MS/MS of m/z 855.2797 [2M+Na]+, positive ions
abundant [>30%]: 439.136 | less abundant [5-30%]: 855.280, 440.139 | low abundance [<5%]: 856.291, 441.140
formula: C21H19F3N4O2
instrument: Bruker timsTOF Pro 2
collision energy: 20 eV
ccs: 270.8
